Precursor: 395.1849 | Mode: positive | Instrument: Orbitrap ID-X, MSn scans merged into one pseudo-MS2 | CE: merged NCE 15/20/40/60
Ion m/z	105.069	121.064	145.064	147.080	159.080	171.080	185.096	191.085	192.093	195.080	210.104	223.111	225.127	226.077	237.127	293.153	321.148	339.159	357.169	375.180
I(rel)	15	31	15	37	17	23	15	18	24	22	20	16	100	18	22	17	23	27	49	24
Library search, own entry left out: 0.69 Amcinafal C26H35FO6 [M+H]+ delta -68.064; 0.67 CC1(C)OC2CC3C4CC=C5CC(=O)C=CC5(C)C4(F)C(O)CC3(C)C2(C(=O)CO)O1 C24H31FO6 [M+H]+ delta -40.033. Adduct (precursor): [M+H]+. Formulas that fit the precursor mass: C16H30N2O7S (+0.6 ppm), C15H20F2N10O (-3.4 ppm), C21H27FO6 (-3.9 ppm), C18H31ClO7 (+4.5 ppm); 51 CHNOPSFCl formulas within 5 ppm. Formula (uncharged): C21H27FO6. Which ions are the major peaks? 375.180 C21H27O6+; 357.169 C21H25O5+; 339.159 C21H23O4+; 321.148 C21H21O3+; 225.127 C16H17O+; 171.080 C12H11O+; 147.080 C10H11O+; 121.064 C8H9O+. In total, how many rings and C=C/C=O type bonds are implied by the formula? 8. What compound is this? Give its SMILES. CC12C=CC(=O)C=C1CCC1C3CC(O)C(O)(C(=O)CO)C3(C)CC(O)C12F. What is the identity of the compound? triamcinolone.
